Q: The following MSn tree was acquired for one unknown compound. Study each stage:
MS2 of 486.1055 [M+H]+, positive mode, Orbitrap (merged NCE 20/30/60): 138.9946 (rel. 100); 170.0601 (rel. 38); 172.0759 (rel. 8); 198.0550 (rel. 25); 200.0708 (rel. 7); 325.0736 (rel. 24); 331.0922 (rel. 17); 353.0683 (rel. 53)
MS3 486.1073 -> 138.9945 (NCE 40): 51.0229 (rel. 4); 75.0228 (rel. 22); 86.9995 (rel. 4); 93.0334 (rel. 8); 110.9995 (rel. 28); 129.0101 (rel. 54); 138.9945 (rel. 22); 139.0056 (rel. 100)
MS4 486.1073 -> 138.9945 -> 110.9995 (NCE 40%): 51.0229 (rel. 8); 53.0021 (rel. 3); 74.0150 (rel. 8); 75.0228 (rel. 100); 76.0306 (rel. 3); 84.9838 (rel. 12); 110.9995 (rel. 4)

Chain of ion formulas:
C23H21ClN3O7+ -(C16H17N3O6)-> C7H4ClO+ -(CO)-> C6H4Cl+
Question: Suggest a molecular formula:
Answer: C23H20ClN3O7
Question: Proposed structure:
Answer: OC(=O)CC(NC(=O)C(Cc1cc(=O)[nH]c2ccccc12)NC(=O)c1ccc(Cl)cc1)C(=O)O
